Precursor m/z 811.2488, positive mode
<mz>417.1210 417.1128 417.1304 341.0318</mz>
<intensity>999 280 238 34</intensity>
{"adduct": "[2M+Na]+", "formula": "C17H22N4O5S", "instrument": "Bruker timsTOF Pro 2", "collision_energy": "20/40/60 eV combined"}
